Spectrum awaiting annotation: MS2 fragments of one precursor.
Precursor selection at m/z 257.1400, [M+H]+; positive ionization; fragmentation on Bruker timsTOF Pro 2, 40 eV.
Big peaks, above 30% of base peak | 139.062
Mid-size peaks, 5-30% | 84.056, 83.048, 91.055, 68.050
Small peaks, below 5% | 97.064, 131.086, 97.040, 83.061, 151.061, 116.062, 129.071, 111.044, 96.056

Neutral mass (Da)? 256.1324
Annotated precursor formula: C14H17N4O+
Which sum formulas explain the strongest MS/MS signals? 139.062 C5H7N4O+, 131.086 C10H11+, 91.055 C7H7+, 84.056 C3H6N3+, 83.048 C5H7O+, 68.050 C4H6N+
Composition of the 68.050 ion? C4H6N+
Fragment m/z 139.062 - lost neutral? C9H10
Substructure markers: 91.055 = benzyl/tropylium
What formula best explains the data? C14H16N4O
RDBE: 9
What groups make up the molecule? amide, benzene ring
Give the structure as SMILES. Cn1nncc1C(=O)N1CCC1Cc1ccccc1
